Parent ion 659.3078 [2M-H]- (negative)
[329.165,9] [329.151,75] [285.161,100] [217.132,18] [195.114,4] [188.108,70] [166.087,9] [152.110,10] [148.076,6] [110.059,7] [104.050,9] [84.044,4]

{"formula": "C18H22N2O4", "smiles": "O=C(O)c1ccc(CNC(=O)C2CCCN(C(=O)C3CC3)C2)cc1", "name": "4-{[(1-cyclopropanecarbonylpiperidin-3-yl)formamido]methyl}benzoic acid", "instrument": "Bruker timsTOF Pro 2", "collision_energy": "60 eV", "ccs": "256.4"}
